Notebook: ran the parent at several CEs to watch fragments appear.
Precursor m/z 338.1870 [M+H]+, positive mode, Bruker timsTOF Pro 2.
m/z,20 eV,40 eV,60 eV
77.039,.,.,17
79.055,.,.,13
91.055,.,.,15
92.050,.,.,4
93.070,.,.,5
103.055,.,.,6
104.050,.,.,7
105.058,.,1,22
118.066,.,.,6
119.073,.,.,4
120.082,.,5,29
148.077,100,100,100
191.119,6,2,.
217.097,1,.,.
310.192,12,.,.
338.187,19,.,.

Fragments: 310.192 C19H24N3O+, 148.077 C9H10NO+, 120.082 C8H10N+, 105.058 C7H7N+, 91.055 C7H7+, 79.055 C6H7+, 77.039 C6H5+
Formula: C20H23N3O2
Smiles: Cc1ccccc1C1C(=O)NCCN1C(=O)c1ccc(N(C)C)cc1
